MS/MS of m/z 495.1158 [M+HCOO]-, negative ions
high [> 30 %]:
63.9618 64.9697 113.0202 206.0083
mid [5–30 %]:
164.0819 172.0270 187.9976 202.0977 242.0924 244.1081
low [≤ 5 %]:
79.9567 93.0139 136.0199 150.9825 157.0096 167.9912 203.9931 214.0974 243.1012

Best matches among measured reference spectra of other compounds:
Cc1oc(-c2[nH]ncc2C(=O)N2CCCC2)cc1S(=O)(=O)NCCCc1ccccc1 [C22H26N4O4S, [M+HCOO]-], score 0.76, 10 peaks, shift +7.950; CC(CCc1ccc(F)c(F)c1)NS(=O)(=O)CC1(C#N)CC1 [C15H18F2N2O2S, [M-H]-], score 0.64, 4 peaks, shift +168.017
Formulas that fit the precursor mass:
C20H20F2N4O4S (+0.6 ppm), C15H15FN10O6 (+3.5 ppm), C20H23N2O8P (-3.6 ppm); 159 CHNOPSFCl formulas within 5 ppm
From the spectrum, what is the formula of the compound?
C20H20F2N4O4S
Which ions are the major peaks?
244.1081 C13H14N3O2-, 242.0924 C13H12N3O2-, 202.0977 C11H12N3O-, 93.0139 C6H2F-, 64.9697 HO2S-, 63.9618 O2S-
Which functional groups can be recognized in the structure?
amide, sulfonamide, benzene ring, pyrrolidine, furan, pyrazole, aryl fluoride
Identify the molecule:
N-[(2,5-DIFLUOROPHENYL)METHYL]-2-METHYL-5-[4-(PYRROLIDINE-1-CARBONYL)-1H-PYRAZOL-5-YL]FURAN-3-SULFONAMIDE
Top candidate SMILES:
c1(CNS(=O)(=O)c2cc(-c3[nH]ncc3C(=O)N3CCCC3)oc2C)cc(F)ccc1F
Instrument:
Orbitrap ID-X
Which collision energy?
NCE 60%
